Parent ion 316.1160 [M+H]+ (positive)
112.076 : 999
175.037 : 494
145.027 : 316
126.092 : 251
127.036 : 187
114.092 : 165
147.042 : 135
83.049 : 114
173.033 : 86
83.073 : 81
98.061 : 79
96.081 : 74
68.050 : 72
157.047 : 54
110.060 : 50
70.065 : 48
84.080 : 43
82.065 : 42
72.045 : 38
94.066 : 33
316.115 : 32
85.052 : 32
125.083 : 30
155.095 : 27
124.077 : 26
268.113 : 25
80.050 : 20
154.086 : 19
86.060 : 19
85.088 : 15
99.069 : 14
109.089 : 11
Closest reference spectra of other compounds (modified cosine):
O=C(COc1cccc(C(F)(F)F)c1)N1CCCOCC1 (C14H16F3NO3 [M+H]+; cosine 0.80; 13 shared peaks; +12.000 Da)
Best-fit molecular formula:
C15H16F3NO3
What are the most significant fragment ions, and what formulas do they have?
175.037 C8H6F3O+; 145.027 C7H4F3+; 126.092 C7H12NO+; 114.092 C6H12NO+; 112.076 C6H10NO+
Which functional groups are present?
amide; benzene ring; pyrrolidine; trifluoromethyl
Structural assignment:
O=C(COc1cccc(C(F)(F)F)c1)N1CC2COCC2C1
Instrument:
Bruker timsTOF Pro 2
CE:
40 eV
CCS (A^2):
172.2
